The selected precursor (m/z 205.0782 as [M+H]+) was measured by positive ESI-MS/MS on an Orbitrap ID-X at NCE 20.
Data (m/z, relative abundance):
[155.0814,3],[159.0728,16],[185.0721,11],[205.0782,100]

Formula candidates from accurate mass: C8H10F2N2O2 (-0.5 ppm), C9H14FO2P (-3.0 ppm), C10H14ClFO (-3.9 ppm); 4 CHNOPSFCl formulas within 5 ppm
Assigned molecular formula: C8H10F2N2O2
What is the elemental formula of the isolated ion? C8H11F2N2O2+
What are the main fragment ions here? 185.0721 C8H10FN2O2+; 159.0728 C7H9F2N2+
Determine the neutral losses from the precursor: FH (hydrogen fluoride) to 185.0721; CH2O2 (formic acid (or H2O + CO)) to 159.0728
Can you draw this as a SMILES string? n1c(C)c(CC(=O)O)c(C)n1C(F)F
